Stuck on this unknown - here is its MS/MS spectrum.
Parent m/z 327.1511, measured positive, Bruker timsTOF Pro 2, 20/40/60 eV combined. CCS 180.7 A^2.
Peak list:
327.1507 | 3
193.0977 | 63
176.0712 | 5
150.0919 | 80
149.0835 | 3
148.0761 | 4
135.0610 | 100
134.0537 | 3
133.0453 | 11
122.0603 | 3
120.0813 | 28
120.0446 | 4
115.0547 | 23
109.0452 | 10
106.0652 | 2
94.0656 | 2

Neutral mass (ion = [M+H]+): 327.1511 - 1.0073 = 326.1438 Da.
Within 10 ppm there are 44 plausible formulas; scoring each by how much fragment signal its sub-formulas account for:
C16H20F2N2O3 -1.2 ppm, 98%
C19H19FN2O2 +2.4 ppm, 98%
C16H23FN2O2S -8.0 ppm, 98%
Fragments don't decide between C19H19FN2O2 and C16H20F2N2O3 here. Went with C19H19FN2O2 (+2.4 ppm, RDBE 11).
Working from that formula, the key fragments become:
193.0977 C10H13N2O2+, loss of C9H7F
150.0919 C9H12NO+, loss of C10H8FNO
135.0610 C9H8F+, loss of C10H12N2O2
120.0813 C8H10N+, loss of C11H10FNO2
115.0547 C9H7+, loss of C10H13FN2O2
For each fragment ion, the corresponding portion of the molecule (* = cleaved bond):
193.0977 *NC(=O)c1ccc2c(c1)N(C)CCO2
150.0919 *c1ccc2c(c1)N(C)CCO2
135.0610 *C1CCc2cc(F)ccc21
115.0547 *c1ccc2c(c1)CCC2*
Output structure CN1CCOc2ccc(C(=O)NC3CCc4cc(F)ccc43)cc21, formula C19H19FN2O2.
